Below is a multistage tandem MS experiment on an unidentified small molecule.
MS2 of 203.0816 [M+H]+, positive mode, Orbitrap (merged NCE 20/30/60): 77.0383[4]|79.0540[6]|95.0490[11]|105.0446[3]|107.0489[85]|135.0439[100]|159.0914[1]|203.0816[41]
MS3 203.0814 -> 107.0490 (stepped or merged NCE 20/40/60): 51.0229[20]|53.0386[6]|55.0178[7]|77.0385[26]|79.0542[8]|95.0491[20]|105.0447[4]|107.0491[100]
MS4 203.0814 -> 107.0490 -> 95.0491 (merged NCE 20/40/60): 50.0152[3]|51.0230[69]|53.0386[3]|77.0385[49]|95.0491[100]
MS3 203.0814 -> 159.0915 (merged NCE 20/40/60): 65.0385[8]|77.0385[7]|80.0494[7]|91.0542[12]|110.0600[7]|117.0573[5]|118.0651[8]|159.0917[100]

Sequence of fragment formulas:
C11H11N2O2+ -(C4H4N2O)-> C7H7O+ -(C)-> C6H7O+
C11H11N2O2+ -(CO2)-> C10H11N2+
What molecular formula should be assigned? C11H10N2O2
Identify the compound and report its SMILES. c1nccn1Cc1ccc(C(=O)O)cc1
